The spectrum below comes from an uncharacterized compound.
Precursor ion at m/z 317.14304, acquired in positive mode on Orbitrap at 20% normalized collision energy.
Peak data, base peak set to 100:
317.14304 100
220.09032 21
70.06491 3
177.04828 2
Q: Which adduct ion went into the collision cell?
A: [M+H]+
Q: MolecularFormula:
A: C16H20N4OS
Q: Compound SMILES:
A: O=C1NCCCC1N1CCN(c2nsc3ccccc23)CC1
